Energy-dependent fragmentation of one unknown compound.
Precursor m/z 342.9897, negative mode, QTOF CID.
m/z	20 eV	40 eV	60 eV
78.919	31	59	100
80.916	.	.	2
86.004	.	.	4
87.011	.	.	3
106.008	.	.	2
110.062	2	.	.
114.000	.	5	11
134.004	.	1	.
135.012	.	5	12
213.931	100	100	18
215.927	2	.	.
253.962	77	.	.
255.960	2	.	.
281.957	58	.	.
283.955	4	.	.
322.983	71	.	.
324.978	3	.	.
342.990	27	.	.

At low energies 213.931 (C7H2BrFNO-) dominates the spectrum; 78.919 (Br-) does so at high energies.
1. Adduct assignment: [M-H]-
2. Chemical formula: C13H11BrF2N2O2
3. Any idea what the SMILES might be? Cc1noc(C)c1CC(=O)Nc1cc(Br)c(F)cc1F
